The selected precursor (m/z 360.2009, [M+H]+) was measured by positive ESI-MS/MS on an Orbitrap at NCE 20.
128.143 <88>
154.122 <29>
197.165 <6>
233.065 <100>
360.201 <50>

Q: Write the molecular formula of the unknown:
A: C16H24F3N5O
Q: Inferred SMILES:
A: CC1(C)CCCN(C(=O)NCCNc2nccc(C(F)(F)F)n2)CC1
